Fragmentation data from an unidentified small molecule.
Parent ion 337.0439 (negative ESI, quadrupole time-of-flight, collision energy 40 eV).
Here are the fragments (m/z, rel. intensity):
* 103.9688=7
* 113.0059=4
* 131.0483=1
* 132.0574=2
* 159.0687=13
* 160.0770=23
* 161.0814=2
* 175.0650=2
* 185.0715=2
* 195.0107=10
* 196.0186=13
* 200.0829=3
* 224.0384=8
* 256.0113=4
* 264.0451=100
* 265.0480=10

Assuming [M-H]-, what neutral mass results? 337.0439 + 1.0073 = 338.0512 Da.
124 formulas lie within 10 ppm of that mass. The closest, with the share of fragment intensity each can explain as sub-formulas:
C13H14N4O3S2 +1.3 ppm, 100%
C10H10ClF3N6O2 +1.7 ppm, 100%
C10H15FN4O4S2 -2.1 ppm, 100%
Tied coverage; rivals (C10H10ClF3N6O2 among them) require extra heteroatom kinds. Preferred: C13H14N4O3S2, +1.3 ppm, RDBE 9.
Reading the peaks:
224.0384 C10H10NO3S-, loss of C3H3N3S
195.0107 C9H7O3S-, loss of C4H6N4S
160.0770 C10H10NO-, loss of C3H3N3O2S2
113.0059 C5H5OS-, loss of C8H8N4O2S
Substructures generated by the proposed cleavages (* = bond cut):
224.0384 *S(=O)(=O)c1ccc(NC(=O)C2CC2)cc1
160.0770 *c1ccc(NC(=O)C2CC2)cc1
This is N-{4-[(5-methyl-1,3,4-thiadiazol-2-yl)sulfamoyl]phenyl}cyclopropanecarboxamide (C13H14N4O3S2): Cc1nnc(NS(=O)(=O)c2ccc(NC(=O)C3CC3)cc2)s1
